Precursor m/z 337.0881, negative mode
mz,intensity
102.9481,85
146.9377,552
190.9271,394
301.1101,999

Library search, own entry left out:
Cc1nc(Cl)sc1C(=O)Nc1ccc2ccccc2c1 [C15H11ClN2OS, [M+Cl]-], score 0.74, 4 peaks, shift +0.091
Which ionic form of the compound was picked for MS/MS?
[M+Cl]-
Which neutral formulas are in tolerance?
C17H19ClN2O (+0.4 ppm), C16H19N2O2P (+0.9 ppm), C14H20ClFN2O2 (-3.4 ppm), C11H23FO6S (-4.1 ppm), C12H19ClF4N2 (+4.7 ppm); 20 CHNOPSFCl formulas within 5 ppm
Molecular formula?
C17H19ClN2O
List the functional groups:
amide, benzene ring, aryl chloride
Any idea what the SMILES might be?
Cc1[nH]c(-c2ccc(Cl)cc2)cc1C(=O)NC1CCCC1
Which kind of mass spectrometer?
Orbitrap ID-X
Which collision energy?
20% (normalized)
